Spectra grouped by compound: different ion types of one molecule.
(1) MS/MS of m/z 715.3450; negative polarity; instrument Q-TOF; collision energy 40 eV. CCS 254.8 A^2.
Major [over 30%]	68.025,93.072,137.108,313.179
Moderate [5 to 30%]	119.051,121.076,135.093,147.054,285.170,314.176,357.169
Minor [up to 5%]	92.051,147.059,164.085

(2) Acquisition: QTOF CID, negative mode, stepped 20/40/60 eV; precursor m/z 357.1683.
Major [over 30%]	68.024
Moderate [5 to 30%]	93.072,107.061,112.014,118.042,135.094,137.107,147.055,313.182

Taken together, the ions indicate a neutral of 358.1761 from 715.3450 as [2M-H]-; 358.1756 from 357.1683 as [M-H]-.
Formula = C17H22N6O3
Fragments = from the [2M-H]- precursor, 357.169 C17H21N6O3-; 313.179 C16H21N6O-; 121.076 C7H9N2-; 93.072 C7H9-; 68.025 C2H2N3-
Smiles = C#CCCC1(CCC(=O)NC2CCCCC2n2cc(C(=O)O)nn2)N=N1
